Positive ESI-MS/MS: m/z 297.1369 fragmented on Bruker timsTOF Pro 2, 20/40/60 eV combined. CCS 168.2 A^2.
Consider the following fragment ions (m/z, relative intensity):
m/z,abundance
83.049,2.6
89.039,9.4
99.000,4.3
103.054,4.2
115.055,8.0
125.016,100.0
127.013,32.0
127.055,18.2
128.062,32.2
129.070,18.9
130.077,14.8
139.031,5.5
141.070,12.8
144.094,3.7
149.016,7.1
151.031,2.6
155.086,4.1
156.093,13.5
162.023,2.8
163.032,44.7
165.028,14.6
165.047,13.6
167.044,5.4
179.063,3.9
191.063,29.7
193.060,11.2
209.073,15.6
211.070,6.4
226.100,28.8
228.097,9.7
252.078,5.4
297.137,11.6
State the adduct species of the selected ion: [M+H]+
Formula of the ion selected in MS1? C15H22ClN2O2+
What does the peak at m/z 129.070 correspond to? C10H9+
Which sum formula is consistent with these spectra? C15H21ClN2O2
Output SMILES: N(CC1(c2cccc(Cl)c2)CCOCC1)C(=O)NCC
